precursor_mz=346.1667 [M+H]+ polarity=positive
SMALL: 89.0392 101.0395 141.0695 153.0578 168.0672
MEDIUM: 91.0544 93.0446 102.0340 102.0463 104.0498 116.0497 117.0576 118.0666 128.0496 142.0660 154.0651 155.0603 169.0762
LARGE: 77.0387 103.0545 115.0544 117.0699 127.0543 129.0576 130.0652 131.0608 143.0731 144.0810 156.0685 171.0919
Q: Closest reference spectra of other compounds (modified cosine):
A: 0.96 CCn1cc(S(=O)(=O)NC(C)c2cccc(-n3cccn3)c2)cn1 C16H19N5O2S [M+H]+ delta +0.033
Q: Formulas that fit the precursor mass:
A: C12H21ClFN9 (+0.5 ppm), C20H19N5O (+1.3 ppm), C13H29Cl2N3O3 (+2.4 ppm), C11H22F3N5O4 (-8.6 ppm); 47 CHNOPSFCl formulas within 10 ppm
Q: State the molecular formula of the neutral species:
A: C20H19N5O
Q: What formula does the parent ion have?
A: C20H20N5O+
Q: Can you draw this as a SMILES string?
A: CC(NC(=O)CNc1ccc(C#N)cc1)c1cccc(-n2cccn2)c1
Q: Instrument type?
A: Bruker timsTOF Pro 2
Q: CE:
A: 60 eV
Q: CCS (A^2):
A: 176.3
